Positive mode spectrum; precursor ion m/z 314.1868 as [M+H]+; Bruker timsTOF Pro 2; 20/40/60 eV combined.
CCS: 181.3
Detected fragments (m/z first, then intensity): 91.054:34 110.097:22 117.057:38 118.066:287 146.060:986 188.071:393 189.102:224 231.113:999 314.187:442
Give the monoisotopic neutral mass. 313.1790. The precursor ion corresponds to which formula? C18H24N3O2+. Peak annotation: 231.113 C13H15N2O2+; 188.071 C11H10NO2+; 146.060 C9H8NO+. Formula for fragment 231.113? C13H15N2O2+. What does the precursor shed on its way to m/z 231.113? C5H9N. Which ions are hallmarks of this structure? 91.054 = benzyl/tropylium. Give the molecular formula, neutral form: C18H23N3O2. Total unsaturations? 9. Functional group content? amide, tertiary amine, benzene ring. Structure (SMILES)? CC(=O)N1CCc2cc(C(=O)NCCN3CC=CCC3)ccc21.
